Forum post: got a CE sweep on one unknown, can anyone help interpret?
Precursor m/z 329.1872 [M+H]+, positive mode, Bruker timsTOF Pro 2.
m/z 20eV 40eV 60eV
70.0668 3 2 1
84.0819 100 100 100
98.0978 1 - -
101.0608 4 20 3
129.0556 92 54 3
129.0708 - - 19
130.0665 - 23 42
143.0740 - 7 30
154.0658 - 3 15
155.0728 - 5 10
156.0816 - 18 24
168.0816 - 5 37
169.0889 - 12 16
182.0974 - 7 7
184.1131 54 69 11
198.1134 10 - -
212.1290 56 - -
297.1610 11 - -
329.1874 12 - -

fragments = 297.1610 C18H21N2O2+, 212.1290 C11H18NO3+, 184.1131 C13H14N+, 169.0889 C12H11N+, 168.0816 C12H10N+, 156.0816 C11H10N+, 154.0658 C11H8N+, 143.0740 C10H9N+
formula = C19H24N2O3
smiles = COC(=O)CC(C)C(=O)N1CCCCC1c1cc2ccccc2[nH]1
